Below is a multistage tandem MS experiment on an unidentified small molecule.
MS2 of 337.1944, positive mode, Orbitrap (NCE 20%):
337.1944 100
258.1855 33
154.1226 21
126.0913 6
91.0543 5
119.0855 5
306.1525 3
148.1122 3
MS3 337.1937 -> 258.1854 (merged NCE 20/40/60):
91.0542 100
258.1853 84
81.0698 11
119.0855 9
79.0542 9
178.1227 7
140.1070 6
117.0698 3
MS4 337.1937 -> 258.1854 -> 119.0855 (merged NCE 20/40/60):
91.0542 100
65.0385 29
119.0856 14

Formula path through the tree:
C18H29N2O2S+ -(CH5NOS)-> C17H24NO+ -(C8H13NO)-> C9H11+
ADDUCT	[M+H]+
FORMULA	C18H28N2O2S
SMILES	CN=S1(=O)CCC2(CC1)CN(CC(C)c1ccccc1)CCO2
